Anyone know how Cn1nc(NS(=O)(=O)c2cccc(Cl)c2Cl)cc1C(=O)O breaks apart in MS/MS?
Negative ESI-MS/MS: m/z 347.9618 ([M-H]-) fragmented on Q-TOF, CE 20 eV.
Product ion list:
Peak: 223.9341 / 1000 [C6H4Cl2NO2S-]
Peak: 224.9864 / 23
Peak: 248.9299 / 72
Peak: 303.9717 / 296 [C10H8Cl2N3O2S-]
Peak: 347.9612 / 60 [C11H8Cl2N3O4S-]
